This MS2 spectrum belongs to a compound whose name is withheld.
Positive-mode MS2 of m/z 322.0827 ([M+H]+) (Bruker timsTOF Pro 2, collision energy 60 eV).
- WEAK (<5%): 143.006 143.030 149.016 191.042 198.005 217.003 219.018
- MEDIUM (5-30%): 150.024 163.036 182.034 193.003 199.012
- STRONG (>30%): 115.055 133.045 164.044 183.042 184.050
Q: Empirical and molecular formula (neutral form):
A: C14H15ClF3NO2
Q: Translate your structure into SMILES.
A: CC(O)CNC(=O)C1(c2cc(C(F)(F)F)ccc2Cl)CC1
